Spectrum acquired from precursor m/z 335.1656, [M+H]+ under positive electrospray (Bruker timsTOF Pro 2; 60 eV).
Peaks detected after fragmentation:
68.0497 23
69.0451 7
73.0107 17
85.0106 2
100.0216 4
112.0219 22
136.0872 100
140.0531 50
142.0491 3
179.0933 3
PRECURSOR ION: C15H23N6OS+
FORMULA: C15H22N6OS
RDBE: 8
GROUPS: urea, thiazole
SMILES: CCC(NC(=O)NC1CCCn2nc(C)nc21)c1ncc(C)s1
NAME: 1-[1-(5-methyl-1,3-thiazol-2-yl)propyl]-3-{2-methyl-5H,6H,7H,8H-[1,2,4]triazolo[1,5-a]pyridin-8-yl}urea
